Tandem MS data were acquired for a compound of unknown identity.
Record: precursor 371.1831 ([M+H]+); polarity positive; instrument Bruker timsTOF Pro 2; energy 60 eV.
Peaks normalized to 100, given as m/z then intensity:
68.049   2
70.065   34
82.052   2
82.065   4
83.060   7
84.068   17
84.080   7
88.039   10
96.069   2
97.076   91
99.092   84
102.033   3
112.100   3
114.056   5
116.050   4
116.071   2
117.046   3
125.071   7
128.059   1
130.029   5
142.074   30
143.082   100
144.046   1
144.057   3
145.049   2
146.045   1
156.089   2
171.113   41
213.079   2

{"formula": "C18H22N6O3", "smiles": "CCOC(=O)N1CCN(Cc2nnc3n(C)c(=O)c4ccccc4n23)CC1", "name": "ethyl 4-({4-methyl-5-oxo-4H,5H-[1,2,4]triazolo[4,3-a]quinazolin-1-yl}methyl)piperazine-1-carboxylate"}
